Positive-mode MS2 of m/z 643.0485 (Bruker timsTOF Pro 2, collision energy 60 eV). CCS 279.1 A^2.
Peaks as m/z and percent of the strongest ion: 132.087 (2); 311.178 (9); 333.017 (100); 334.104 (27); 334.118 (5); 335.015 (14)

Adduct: [2M+Na]+
Formula: C12H11ClN4O2S
Groups: amide, pyridine, aryl chloride
Name: (2R)-N-[3-(3-chloropyridin-2-yl)-1,2,4-thiadiazol-5-yl]oxolane-2-carboxamide
Smiles: c1(NC(=O)C2CCCO2)nc(-c2ncccc2Cl)ns1
